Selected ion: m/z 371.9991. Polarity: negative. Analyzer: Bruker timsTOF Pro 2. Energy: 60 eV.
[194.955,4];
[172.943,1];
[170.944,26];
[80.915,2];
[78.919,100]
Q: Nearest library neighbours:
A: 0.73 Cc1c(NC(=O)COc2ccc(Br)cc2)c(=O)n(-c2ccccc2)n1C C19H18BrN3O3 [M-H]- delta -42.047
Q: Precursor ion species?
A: [M-H]-
Q: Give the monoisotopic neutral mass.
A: 373.0062
Q: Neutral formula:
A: C16H12BrN3O3
Q: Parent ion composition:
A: C16H11BrN3O3-
Q: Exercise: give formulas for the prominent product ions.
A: 170.944 C6H4BrO-, 78.919 Br-
Q: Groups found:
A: amide, benzene ring, aryl bromide
Q: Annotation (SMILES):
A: O=C(COc1ccc(Br)cc1)Nc1nonc1-c1ccccc1
